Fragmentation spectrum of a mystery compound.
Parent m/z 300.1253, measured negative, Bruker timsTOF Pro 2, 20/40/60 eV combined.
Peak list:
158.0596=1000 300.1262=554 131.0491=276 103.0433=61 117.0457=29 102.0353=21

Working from [M-H]-: M = 300.1253 + 1.0073 = 301.1326 Da.
Searched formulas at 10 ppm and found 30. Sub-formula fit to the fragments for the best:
C18H15N5 -0.6 ppm, 100%
C10H19N7O2S +1.6 ppm, 100%
C15H16FN5O -4.4 ppm, 100%
C11H20N5O3P +7.3 ppm, 100%
C12H17F2N5O2 -8.2 ppm, 100%
Result: C18H15N5 (-0.6 ppm, RDBE 14). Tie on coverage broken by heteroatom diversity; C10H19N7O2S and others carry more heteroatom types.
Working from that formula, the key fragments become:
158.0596 C8H6N4-, loss of C10H8N
103.0433 C7H5N-, loss of C11H9N4
Putative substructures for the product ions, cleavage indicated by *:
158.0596 *Nc1cccc(-c2nnc[nH]2)c1
103.0433 *CNc1cccc(*)c1
The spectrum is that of N-[(quinolin-8-yl)methyl]-3-(4H-1,2,4-triazol-3-yl)aniline, C18H15N5, SMILES c1cc(NCc2cccc3cccnc23)cc(-c2nnc[nH]2)c1.
Heads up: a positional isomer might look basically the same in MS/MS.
